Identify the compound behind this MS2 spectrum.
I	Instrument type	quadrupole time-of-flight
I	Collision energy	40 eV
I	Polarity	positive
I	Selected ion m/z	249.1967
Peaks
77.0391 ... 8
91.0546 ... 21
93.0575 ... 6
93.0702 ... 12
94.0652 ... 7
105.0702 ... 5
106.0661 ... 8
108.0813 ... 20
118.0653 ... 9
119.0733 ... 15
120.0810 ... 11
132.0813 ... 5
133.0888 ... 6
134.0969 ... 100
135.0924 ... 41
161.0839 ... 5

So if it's [M+H]+, the molecule itself is 249.1967 - 1.0073 = 248.1894 Da.
Exam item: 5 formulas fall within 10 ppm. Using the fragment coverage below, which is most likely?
C15H24N2O +2.3 ppm, 100%
C12H25FN2O2 -2.3 ppm, 3%
C13H29O2P -4.4 ppm, 0%
C14H29ClO -5.1 ppm, 0%
C8H21FN8 +8.5 ppm, 47%
C15H24N2O was retained as the molecular formula: +2.3 ppm, RDBE 5, best fragment agreement.
Subformula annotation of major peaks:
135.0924 C8H11N2+, loss of C7H14O
134.0969 C9H12N+, loss of C6H13NO
120.0810 C8H10N+, loss of C7H15NO
119.0733 C8H9N+, loss of C7H16NO
118.0653 C8H8N+, loss of C7H17NO
108.0813 C7H10N+, loss of C8H15NO
93.0702 C7H9+, loss of C8H16N2O
91.0546 C7H7+, loss of C8H18N2O; benzyl/tropylium
77.0391 C6H5+, loss of C9H20N2O; phenyl
Interpreted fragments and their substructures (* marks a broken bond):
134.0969 *Cc1cccc(N(C)C)c1
120.0810 *c1cccc(N(C)C)c1
119.0733 *c1cccc(N(C)C)c1
118.0653 *c1cccc(N(C)C)c1
Structure: CC(C)CCC(=O)NCc1cccc(N(C)C)c1 (C15H24N2O).
